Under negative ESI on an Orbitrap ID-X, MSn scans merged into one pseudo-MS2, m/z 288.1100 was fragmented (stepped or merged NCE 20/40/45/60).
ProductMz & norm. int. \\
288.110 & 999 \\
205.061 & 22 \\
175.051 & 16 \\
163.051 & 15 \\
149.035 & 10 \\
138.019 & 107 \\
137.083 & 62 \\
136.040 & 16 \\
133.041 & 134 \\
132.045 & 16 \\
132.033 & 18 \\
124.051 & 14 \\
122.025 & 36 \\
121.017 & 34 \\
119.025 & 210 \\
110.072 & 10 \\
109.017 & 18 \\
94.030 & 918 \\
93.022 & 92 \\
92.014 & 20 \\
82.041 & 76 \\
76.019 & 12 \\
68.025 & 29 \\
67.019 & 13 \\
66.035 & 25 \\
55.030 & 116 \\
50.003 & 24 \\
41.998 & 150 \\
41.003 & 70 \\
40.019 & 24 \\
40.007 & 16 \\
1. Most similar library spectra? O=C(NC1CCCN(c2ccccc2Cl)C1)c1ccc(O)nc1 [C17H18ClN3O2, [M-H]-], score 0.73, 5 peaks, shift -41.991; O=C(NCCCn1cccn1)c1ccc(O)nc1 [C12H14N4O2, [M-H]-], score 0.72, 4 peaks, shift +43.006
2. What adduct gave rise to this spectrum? [M-H]-
3. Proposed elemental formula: C13H15N5O3
4. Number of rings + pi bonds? 9
5. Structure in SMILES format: Cn1ncnc1C1COCCN1C(=O)c1ccc(=O)[nH]c1
